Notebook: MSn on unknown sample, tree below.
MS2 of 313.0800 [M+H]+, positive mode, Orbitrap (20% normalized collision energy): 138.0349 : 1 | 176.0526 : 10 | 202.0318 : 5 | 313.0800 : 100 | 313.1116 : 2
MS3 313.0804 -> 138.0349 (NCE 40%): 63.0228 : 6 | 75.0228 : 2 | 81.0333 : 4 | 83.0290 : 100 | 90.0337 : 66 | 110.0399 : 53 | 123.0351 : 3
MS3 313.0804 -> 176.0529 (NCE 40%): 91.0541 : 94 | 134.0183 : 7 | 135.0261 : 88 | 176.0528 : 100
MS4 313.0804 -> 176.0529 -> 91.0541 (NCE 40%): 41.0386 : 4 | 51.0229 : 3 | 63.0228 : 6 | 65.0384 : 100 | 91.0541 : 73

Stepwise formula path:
C17H14FN2OS+ -(C10H9NS)-> C7H5FNO+
C17H14FN2OS+ -(C7H4FNO)-> C10H10NS+
Question: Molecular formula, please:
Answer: C17H13FN2OS
Question: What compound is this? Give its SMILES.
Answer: Cc1nc(-c2ccc(C(=O)Nc3ccccc3F)cc2)cs1
